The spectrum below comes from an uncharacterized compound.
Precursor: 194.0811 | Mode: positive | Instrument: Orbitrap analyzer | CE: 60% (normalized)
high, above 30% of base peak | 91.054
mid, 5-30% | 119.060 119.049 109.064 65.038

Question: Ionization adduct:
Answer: [M+H]+
Question: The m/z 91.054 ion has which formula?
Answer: C7H7+
Question: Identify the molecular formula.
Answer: C10H11NO3
Question: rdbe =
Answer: 6
Question: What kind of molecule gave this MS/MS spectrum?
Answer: Organic acids and derivatives > Carboxylic acids and derivatives
Question: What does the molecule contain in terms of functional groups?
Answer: carboxylic acid; amide; benzene ring
Question: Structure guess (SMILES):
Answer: Cc1ccc(C(=O)NCC(=O)O)cc1
Question: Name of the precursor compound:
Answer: 4-Methylhippuric acid
